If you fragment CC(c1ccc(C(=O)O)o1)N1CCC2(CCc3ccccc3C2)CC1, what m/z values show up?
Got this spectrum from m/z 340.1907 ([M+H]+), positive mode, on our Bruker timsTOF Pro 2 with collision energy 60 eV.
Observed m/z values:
Big peaks: 93.034; 139.040
Mid-size peaks: 202.160; 129.070; 95.050; 65.040
Small peaks: 117.070; 128.062; 143.086; 157.102; 111.045; 115.055; 67.055; 83.050
